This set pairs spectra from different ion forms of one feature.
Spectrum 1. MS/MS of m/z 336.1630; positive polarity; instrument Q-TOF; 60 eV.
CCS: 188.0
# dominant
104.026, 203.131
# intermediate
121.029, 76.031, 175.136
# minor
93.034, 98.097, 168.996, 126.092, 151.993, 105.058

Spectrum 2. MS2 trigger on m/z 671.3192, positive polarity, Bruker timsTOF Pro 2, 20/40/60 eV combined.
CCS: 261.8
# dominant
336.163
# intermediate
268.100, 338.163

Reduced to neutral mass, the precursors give 335.1557 from 336.1630 as [M+H]+; 335.1560 from 671.3192 as [2M+H]+.
Question: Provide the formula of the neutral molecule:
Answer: C18H25NO3S
Question: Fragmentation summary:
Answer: from the [2M+H]+ precursor, 336.163 C18H26NO3S+; 268.100 C13H18NO3S+
Question: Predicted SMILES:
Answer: CC1CCN(C(=O)c2ccc(S(=O)(=O)C3CCCC3)cc2)CC1
